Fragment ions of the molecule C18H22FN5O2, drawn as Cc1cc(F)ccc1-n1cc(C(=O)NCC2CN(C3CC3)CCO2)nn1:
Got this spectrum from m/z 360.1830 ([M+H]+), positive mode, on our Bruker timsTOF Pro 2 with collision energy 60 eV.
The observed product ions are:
{"data": [[83.030,0.06],[94.066,0.06],[96.081,0.05],[101.039,0.24],[109.046,0.37],[121.046,0.11],[123.061,0.06],[124.056,0.08],[125.065,0.15],[126.092,0.06],[128.051,0.14],[135.049,0.34],[136.056,0.27],[138.072,0.08],[146.041,0.09],[148.057,1.00],[150.072,0.13],[162.071,0.07],[176.051,0.29],[178.067,0.07]]}
Ion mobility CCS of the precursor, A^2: 196.6
